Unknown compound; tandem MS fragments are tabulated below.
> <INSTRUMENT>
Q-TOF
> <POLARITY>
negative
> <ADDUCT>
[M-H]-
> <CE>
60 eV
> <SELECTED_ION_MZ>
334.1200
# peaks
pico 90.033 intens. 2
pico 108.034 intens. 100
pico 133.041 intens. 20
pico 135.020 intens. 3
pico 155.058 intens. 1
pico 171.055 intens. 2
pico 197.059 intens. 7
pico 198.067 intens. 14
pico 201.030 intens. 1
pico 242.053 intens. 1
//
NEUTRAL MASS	335.1270
PRECURSOR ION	C19H16N3O3-
FRAGMENTS	198.067 C11H8N3O-, 135.020 C6H3N2O2-, 133.041 C7H5N2O-, 108.034 C5H4N2O-
FORMULA	C19H17N3O3
RDBE	13
GROUPS	amide; benzene ring; pyridine
NAME	N-(1-benzyl-2-oxo-1,2-dihydropyridin-3-yl)-6-methyl-2-oxo-1,2-dihydropyridine-3-carboxamide
SMILES	Cc1ccc(C(=O)Nc2cccn(Cc3ccccc3)c2=O)c(=O)[nH]1
